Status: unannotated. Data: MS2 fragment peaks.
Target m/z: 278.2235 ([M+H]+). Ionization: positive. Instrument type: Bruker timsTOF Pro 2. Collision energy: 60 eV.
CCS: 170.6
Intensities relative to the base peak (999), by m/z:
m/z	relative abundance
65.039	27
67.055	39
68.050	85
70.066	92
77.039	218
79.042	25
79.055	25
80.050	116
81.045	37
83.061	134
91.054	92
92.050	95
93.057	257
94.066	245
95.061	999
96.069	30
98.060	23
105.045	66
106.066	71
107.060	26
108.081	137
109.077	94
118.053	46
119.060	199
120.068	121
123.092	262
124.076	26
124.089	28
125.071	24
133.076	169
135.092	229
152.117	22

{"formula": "C16H27N3O", "smiles": "c1nn(C)cc1C1CCN(C(=O)C(CCC)CCC)C1"}
